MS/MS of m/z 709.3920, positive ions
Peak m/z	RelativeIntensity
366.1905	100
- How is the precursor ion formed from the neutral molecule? [2M+Na]+
- Suggest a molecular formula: C18H25N5O2
- Product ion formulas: 366.1905 C18H25N5NaO2+
- Which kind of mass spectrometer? Bruker timsTOF Pro 2
- Collision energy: 40 eV
- Collision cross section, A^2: 270.2
